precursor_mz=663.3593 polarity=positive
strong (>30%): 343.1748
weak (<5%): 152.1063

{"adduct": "[2M+Na]+", "formula": "C16H24N4O3", "fragments": "343.1748 C16H24N4NaO3+", "rdbe": "7", "smiles": "CC1CN(C(=O)NCc2ncc3c(n2)CCOC3)CC1(C)CO", "instrument": "Bruker timsTOF Pro 2", "collision_energy": "60 eV", "ccs": "255.8"}
